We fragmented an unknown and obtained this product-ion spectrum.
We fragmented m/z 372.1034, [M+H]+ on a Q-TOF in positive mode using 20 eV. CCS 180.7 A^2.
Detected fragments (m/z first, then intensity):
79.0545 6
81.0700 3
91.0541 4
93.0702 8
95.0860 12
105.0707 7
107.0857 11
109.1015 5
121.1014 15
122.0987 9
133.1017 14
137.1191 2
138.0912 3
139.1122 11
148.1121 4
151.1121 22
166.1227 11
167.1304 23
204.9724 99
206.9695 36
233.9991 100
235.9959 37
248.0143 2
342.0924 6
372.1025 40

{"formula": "C17H22ClNO4S", "smiles": "O1CCC2(CC1)CN(S(=O)(=O)c1ccc(Cl)cc1OC)C2C1CC1", "name": "2-(4-chloro-2-methoxybenzenesulfonyl)-1-cyclopropyl-7-oxa-2-azaspiro[3.5]nonane"}
